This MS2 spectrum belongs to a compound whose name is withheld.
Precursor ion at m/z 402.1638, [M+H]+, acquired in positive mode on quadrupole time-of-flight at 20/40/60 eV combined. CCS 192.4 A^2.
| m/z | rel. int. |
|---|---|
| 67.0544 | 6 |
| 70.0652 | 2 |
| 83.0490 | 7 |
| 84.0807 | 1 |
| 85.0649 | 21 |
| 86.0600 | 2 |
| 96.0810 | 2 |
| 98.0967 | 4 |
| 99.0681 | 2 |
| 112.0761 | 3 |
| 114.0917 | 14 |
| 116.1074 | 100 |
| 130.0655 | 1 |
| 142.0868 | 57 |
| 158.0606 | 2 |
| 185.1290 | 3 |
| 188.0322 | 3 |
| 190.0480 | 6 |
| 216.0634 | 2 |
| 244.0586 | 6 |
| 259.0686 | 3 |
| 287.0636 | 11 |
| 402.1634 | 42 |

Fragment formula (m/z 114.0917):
C6H12NO+
Formula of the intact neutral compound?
C18H22F3N3O4
Translate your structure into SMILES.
CN(C(=O)NC1CCN(c2cccc(OC(F)(F)F)c2)C1=O)C1CCCOC1
